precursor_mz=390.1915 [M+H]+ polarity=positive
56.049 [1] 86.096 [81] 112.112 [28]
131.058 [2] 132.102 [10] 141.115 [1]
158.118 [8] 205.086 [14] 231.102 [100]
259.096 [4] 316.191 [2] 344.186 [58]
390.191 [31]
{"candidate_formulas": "C13H29ClFN5O5 (+0.3 ppm), C12H29FN5O6P (+0.7 ppm), C21H27NO6 (+1.0 ppm), C18H28FNO7 (-1.9 ppm), C14H24FN7O5 (+5.0 ppm); 39 CHNOPSFCl formulas within 5 ppm", "formula": "C21H27NO6", "precursor_ion": "C21H28NO6+", "fragments": "344.186 C20H26NO4+, 231.102 C14H15O3+, 205.086 C12H13O3+, 112.112 C7H14N+, 86.096 C5H12N+", "smiles": "Cc1c(C)c2ccc(OC(C)C(=O)NC(CC(C)C)C(=O)O)c(C)c2oc1=O", "instrument": "Orbitrap ID-X", "collision_energy": "NCE 20"}
